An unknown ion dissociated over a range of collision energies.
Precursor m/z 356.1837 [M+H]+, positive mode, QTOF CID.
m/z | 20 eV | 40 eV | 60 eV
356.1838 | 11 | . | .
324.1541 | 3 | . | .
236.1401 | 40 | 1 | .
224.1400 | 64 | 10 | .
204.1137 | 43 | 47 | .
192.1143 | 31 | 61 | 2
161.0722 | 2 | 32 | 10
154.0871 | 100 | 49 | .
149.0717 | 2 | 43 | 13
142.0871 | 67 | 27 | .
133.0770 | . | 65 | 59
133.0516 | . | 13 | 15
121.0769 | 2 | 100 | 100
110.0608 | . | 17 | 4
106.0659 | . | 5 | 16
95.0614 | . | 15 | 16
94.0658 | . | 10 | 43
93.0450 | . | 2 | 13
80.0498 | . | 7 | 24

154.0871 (C8H12NO2+) is most intense at low collision energy but is overtaken by 121.0769 (C7H9N2+) at high collision energy.
Q: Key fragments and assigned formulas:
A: 236.1401 C12H18N3O2+, 224.1400 C11H18N3O2+, 204.1137 C11H14N3O+, 192.1143 C10H14N3O+, 161.0722 C9H9N2O+, 154.0871 C8H12NO2+, 149.0717 C8H9N2O+, 142.0871 C7H12NO2+
Q: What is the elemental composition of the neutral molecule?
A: C17H21N7O2
Q: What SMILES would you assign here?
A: COCCN1C(=O)CC(CNc2nccnc2C#N)C1c1cnn(C)c1
